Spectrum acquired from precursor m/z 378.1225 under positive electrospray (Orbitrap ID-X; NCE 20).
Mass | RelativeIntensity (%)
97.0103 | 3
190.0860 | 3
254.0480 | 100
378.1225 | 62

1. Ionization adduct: [M+H]+
2. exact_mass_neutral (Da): 377.1158
3. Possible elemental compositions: C16H19N5O4S (-1.5 ppm), C12H12F5N9 (+4.4 ppm), C9H16F5N9S (-4.6 ppm); 59 CHNOPSFCl formulas within 5 ppm
4. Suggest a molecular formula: C16H19N5O4S
5. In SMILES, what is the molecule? O=C(c1ccc(S(=O)(=O)N2CCOCC2)cc1)N1CC(n2nccn2)C1
